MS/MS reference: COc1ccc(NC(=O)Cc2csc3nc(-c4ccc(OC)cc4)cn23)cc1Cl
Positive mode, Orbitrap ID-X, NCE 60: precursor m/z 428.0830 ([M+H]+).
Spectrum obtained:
147.0676: 14, 178.0320: 5, 205.0429: 14, 206.0507: 5, 229.0429: 6 = C12H9N2OS+, 243.0585: 14 = C13H11N2OS+, 244.0663: 100, 271.0536: 22 = C14H11N2O2S+
